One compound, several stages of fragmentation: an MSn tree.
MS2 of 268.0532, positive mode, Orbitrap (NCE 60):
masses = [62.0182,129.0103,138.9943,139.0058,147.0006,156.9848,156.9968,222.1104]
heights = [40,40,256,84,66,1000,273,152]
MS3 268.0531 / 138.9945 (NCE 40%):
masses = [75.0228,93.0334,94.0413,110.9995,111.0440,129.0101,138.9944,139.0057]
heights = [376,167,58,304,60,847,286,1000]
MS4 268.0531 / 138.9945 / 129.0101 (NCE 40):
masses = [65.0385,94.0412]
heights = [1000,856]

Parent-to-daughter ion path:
C13H12ClFNO2+, minus C6H8FNO gives C7H4ClO+
What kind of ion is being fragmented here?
[M+H-H2O]+
Provide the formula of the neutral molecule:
C13H13ClFNO3
SMILES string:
OC(=O)C1CCCN(C(=O)c2c(F)cccc2Cl)C1
